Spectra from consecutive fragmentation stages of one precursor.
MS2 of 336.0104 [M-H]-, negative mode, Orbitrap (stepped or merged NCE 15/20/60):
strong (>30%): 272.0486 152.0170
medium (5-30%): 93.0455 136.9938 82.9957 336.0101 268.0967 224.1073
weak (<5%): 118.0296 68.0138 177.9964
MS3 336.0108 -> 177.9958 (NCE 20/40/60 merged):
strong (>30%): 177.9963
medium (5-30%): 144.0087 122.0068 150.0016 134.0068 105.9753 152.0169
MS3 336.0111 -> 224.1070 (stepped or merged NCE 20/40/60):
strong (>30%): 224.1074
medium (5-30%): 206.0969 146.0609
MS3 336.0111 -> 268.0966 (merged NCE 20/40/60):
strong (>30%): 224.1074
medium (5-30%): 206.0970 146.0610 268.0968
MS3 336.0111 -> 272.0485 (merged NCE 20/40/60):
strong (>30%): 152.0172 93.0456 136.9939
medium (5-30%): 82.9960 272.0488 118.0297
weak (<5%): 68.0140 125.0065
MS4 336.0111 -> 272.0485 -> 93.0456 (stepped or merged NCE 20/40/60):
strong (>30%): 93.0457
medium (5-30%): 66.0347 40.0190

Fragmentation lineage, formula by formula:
C13H10N3O4S2- -(O2S)-> C13H10N3O2S- -(C8H5NO2S)-> C5H5N2-
Q: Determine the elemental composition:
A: C13H11N3O4S2
Q: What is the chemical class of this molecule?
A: Carboxylic acids and derivatives / Amino acids, peptides, and analogues
Q: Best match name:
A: tenoxicam
Q: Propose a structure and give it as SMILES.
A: O=S1(=O)c2ccsc2C(O)=C(C(=O)Nc2ccccn2)N1C
